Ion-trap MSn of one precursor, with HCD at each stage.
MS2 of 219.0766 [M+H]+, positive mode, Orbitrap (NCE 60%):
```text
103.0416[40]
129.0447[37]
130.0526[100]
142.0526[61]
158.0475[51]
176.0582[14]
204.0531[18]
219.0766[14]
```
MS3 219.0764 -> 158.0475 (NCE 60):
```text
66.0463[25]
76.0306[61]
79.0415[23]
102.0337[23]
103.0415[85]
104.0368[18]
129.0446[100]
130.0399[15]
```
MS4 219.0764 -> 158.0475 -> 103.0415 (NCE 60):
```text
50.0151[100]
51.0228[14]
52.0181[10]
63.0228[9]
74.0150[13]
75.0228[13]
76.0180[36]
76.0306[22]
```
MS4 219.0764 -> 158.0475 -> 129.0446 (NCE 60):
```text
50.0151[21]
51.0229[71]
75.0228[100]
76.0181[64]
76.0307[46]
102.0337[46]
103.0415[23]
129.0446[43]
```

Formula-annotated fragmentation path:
C11H11N2O3+ -(C2H5O2)-> C9H6N2O+ -(C2HNO)-> C7H5N+
C11H11N2O3+ -(C2H5O2)-> C9H6N2O+ -(CHO)-> C8H5N2+
formula: C11H10N2O3
name: 1-(3-methoxyphenyl)-1H-pyrazole-3-carboxylic acid
smiles: COc1cccc(-n2ccc(C(=O)O)n2)c1
